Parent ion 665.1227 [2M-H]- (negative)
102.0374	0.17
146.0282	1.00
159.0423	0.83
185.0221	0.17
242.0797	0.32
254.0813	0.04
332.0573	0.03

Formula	C14H14F3NO3S
Fragments	242.0797 C12H11F3NO-, 185.0221 C9H4F3O-, 146.0282 C5H8NO2S-, 102.0374 C4H8NS-
Smiles	O=C(Cc1ccc(C(F)(F)F)cc1)NC1(C(=O)O)CCSC1
Name	3-{2-[4-(trifluoromethyl)phenyl]acetamido}thiolane-3-carboxylic acid
Instrument	Bruker timsTOF Pro 2
Collision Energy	60 eV
Ccs	245.7
